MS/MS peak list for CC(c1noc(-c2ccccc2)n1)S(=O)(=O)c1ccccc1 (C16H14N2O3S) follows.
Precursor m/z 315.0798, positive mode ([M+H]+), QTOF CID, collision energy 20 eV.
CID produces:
# TALL [>30%]
315.080 173.072 125.006
# MEDIUM [5-30%]
105.034 143.017
CCS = 167.8
